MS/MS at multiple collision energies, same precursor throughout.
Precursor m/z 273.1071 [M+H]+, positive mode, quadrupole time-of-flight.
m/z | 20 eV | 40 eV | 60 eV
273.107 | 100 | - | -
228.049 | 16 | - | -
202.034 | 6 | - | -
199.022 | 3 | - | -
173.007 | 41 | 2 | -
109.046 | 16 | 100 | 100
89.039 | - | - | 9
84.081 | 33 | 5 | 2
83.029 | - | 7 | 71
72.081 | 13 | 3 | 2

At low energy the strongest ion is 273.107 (C12H18FN2O2S+), but at high energy 109.046 (C7H6F+) outgrows it.
Which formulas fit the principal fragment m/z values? 228.049 C10H11FNO2S+, 173.007 C7H6FO2S+, 109.046 C7H6F+, 84.081 C5H10N+, 72.081 C4H10N+
Identify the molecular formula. C12H17FN2O2S
Top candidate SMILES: Fc1cccc(S(=O)(=O)N2CC(N(C)C)C2)c1C
